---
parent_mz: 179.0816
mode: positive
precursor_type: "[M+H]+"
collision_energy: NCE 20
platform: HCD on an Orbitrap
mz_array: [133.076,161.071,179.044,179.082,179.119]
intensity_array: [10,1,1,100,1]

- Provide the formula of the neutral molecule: C9H10N2O2
- Top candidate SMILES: C1CC(C(=O)O)Cc2cncnc21
